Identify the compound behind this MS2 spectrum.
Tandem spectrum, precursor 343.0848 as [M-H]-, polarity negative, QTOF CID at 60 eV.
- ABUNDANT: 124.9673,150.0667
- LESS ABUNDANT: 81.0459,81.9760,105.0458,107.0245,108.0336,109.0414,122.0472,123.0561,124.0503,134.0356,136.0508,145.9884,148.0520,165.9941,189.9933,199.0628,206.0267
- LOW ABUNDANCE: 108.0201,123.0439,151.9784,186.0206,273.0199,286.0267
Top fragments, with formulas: 150.0667 C7H8N3O-; 148.0520 C7H6N3O-; 134.0356 C6H4N3O-; 109.0414 C5H5N2O-; 81.9760 C3NS-
Label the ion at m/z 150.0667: C7H8N3O-
Q: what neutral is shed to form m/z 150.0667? C7H6F3NS
What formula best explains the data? C14H15F3N4OS
Equivalents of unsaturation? 8
Proposed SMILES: Cc1nc(O)cc(N2CCC(c3nc(C(F)(F)F)cs3)CC2)n1
Identity: 2-methyl-6-{4-[4-(trifluoromethyl)-1,3-thiazol-2-yl]piperidin-1-yl}pyrimidin-4-ol
